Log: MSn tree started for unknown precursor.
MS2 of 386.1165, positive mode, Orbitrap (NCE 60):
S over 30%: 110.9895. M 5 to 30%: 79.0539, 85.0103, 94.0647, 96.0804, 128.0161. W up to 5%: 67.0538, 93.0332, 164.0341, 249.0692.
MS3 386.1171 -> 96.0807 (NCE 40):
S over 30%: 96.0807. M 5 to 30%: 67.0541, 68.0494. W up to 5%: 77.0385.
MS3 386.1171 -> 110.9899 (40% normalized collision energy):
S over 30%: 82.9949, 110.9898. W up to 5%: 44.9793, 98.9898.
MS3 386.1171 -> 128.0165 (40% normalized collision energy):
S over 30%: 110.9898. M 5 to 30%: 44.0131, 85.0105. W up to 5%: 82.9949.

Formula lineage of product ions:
C19H20N3O4S+ -(C13H10N2O4S)-> C6H10N+
C19H20N3O4S+ -(C14H17N3O3)-> C5H3OS+
C19H20N3O4S+ -(C14H14N2O3)-> C5H6NOS+
Which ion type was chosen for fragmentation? [M+H]+. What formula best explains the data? C19H19N3O4S. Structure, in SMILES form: C1C2CC(NC(=O)c3cccs3)C1N(C(=O)Nc1ccc3c(c1)OCO3)C2.
